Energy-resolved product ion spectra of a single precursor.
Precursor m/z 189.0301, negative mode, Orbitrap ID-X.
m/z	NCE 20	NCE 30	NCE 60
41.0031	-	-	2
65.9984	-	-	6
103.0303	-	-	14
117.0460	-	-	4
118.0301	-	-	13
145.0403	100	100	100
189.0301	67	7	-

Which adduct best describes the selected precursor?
[M-H]-
Exercise: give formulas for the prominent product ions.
145.0403 C8H5N2O-
Formula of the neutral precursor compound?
C9H6N2O3
What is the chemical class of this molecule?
Diazanaphthalenes
Any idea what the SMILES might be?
O=C(O)c1c[nH]c2ccncc2c1=O
Q: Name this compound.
4-HYDROXY-1,6-NAPHTHYRIDINE-3-CARBOXYLIC ACID
